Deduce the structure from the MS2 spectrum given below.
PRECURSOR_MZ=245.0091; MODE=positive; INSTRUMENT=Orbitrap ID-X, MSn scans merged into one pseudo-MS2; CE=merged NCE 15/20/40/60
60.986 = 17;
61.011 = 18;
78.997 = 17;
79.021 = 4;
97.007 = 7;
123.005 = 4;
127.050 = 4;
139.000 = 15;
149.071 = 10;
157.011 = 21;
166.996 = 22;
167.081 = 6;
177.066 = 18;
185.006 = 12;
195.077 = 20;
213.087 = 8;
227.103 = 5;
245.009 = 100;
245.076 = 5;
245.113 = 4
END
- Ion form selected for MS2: [M+Na]+
- Which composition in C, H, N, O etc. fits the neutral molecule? C10H7ClN2O2
- Give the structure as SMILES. O=C(O)c1ccn(-c2ccccc2Cl)n1
